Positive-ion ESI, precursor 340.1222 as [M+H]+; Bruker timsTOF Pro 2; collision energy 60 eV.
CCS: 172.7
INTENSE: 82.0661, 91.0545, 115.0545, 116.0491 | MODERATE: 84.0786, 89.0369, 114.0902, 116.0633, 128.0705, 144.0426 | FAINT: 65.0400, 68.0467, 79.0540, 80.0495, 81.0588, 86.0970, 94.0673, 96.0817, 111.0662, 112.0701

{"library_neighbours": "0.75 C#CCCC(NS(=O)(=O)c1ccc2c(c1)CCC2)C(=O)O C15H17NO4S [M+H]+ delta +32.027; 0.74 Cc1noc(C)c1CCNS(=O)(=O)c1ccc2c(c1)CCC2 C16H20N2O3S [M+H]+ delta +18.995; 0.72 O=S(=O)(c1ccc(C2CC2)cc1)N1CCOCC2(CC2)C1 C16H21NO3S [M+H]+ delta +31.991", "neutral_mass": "339.1140", "candidate_formulas": "C9H19ClFN9S (-2.2 ppm), C16H21NO5S (+2.6 ppm), C9H16ClF2N9O (+4.4 ppm); 63 CHNOPSFCl formulas within 10 ppm", "formula": "C16H21NO5S", "fragments": "115.0545 C9H7+; 91.0545 C7H7+; 82.0661 C5H8N+", "groups": "carboxylic acid, sulfonamide, benzene ring, morpholine", "smiles": "CC1(C)CN(S(=O)(=O)c2ccc(C3CC3)cc2)C(C(=O)O)CO1"}
